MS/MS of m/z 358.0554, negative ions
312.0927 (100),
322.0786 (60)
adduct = [M+Cl]-
formula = C15H18ClN3OS
precursor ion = C15H18Cl2N3OS-
groups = amide, secondary amine, piperidine, thiophene, aryl chloride
smiles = CNC1CCCN(C(=O)c2c[nH]cc2-c2ccc(Cl)s2)C1
instrument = Orbitrap ID-X
collision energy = NCE 20
